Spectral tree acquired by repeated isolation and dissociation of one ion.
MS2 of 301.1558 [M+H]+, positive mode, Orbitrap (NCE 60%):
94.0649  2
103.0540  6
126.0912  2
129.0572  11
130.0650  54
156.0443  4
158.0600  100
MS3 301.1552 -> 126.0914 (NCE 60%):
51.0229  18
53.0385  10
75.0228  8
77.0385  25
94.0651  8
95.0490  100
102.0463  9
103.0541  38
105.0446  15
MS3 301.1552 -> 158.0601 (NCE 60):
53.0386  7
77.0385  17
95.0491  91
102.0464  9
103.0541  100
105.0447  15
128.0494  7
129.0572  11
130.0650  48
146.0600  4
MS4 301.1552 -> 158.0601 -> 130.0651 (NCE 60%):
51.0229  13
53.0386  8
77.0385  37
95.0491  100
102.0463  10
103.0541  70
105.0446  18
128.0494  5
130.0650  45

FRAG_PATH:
C17H21N2O3+ -(C10H9NO2)-> C7H12NO+
C17H21N2O3+ -(C7H13NO2)-> C10H8NO+ -(CO)-> C9H8N+
formula: C17H20N2O3
smiles: O(C)CC1(O)CCN(C(=O)c2cccc3cnccc23)CC1
